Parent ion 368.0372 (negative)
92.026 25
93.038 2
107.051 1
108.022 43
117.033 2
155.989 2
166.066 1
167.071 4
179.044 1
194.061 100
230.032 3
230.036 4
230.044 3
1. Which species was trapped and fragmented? [M-H]-
2. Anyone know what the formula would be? C16H16ClNO5S
3. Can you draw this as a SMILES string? COC(=O)COc1ccc(S(=O)(=O)Nc2ccc(C)cc2Cl)cc1
4. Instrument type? Bruker timsTOF Pro 2
5. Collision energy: 60 eV
6. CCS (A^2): 185.3
